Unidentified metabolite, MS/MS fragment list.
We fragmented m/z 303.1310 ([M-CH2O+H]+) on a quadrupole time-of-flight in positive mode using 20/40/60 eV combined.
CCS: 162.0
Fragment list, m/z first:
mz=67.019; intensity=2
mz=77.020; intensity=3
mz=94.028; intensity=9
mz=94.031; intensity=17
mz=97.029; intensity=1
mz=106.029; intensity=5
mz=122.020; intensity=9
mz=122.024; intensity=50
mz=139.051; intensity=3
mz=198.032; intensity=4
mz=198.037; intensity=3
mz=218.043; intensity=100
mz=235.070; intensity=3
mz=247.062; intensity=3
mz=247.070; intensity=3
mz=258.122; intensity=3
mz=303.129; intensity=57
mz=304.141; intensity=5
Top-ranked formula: C15H19F3N2O3
Which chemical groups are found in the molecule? amide; alcohol; pyridine; trifluoromethyl
Propose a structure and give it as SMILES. CC(Oc1ncccc1C(=O)NCC1(CCO)CC1)C(F)(F)F
